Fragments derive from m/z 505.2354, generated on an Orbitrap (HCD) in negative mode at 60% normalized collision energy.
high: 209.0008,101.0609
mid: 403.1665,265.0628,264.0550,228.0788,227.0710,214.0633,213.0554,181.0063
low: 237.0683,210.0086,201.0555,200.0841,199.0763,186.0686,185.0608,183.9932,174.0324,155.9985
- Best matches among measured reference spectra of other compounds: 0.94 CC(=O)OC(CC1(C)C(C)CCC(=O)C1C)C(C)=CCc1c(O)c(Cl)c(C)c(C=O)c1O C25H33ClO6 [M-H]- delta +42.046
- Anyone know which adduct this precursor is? [M-H]-
- If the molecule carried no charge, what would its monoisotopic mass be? 506.2435
- Which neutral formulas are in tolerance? C21H42Cl2F2N4OS (+0.5 ppm), C28H39ClO6 (-1.7 ppm), C21H39Cl2F3N4O2 (+4.9 ppm); 132 CHNOPSFCl formulas within 5 ppm
- What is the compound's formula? C28H39ClO6
- Chemical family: Carbonyl compounds
- Structural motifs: ester; ketone; aldehyde; phenol; benzene ring; aryl chloride
- Suggested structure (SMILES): CC(=CCc1c(O)c(Cl)c(C)c(C=O)c1O)C(CC1(C)C(C)CCC(=O)C1C)OC(=O)CC(C)C
- Which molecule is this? Cylindrol A4
- Found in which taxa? Thelonectria lucida
